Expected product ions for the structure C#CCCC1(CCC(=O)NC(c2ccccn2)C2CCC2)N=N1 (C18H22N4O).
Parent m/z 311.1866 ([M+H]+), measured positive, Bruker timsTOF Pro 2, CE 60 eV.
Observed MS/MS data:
176.119[0.04] (C10H14N3+);150.103[0.95] (C8H12N3+);148.087[0.04] (C8H10N3+);136.088[0.05] (C7H10N3+);133.077[0.04] (C8H9N2+);124.088[0.12] (C6H10N3+);123.092[0.10] (C7H11N2+);109.078[0.07] (C6H9N2+);108.078[0.15];107.061[0.24] (C6H7N2+);91.055[1.00] (C7H7+);82.066[0.04] (C5H8N+);80.050[0.09] (C5H6N+);65.039[0.02] (C5H5+)
Ion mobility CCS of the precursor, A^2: 168.3
